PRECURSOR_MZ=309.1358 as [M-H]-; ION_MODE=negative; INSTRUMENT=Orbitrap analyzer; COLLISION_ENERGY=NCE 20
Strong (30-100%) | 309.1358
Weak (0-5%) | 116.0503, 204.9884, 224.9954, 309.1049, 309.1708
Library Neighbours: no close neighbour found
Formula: C17H18N4O2
Fragments: 116.0503 C8H6N-
Smiles: O=C(Nc1cnn(CC2CCCO2)c1)c1ccc2[nH]ccc2c1
